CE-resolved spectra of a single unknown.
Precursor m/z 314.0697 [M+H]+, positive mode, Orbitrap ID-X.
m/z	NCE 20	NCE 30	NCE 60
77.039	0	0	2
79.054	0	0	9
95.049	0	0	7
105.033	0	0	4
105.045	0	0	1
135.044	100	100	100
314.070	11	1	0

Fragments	135.044 C8H7O2+
Formula	C16H12ClN3O2
Smiles	C(Nc1ncnc2ccc(Cl)cc12)c1ccc2c(c1)OCO2
Name	MBCQ
